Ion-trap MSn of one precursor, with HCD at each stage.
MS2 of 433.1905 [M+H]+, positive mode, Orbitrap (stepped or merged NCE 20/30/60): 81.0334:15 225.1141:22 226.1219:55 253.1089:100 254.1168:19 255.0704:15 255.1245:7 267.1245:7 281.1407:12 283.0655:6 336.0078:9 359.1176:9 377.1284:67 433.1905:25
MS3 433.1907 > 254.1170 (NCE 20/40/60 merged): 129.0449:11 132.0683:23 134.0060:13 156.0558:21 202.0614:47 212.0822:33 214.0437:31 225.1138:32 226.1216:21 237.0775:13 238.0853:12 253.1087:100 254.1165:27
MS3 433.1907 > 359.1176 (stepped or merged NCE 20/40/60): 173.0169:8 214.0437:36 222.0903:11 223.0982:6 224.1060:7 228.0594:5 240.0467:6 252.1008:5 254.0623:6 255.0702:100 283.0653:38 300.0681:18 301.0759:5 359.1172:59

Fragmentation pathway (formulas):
C21H29N4O4S+ -(C4H10O)-> C17H19N4O3S+
Give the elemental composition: C21H28N4O4S
Putative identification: RIP2 kinase inhibitor 2
Output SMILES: COCCOc1cc2nccc(Nc3n[nH]c(C)c3C)c2cc1S(=O)(=O)C(C)(C)C
